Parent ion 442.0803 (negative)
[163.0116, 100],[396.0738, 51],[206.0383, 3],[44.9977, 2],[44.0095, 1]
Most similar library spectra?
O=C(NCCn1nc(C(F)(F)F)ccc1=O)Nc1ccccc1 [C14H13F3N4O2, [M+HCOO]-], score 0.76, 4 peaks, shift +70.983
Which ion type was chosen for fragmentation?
[M+HCOO]-
Predicted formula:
C16H14F3N5O2S
Which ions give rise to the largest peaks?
396.0738 C16H13F3N5O2S-
Please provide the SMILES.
Cn1nc(-c2cccs2)cc1C(=O)NCCn1nc(C(F)(F)F)ccc1=O
Which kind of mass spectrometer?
Orbitrap ID-X
CE:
15% (normalized)
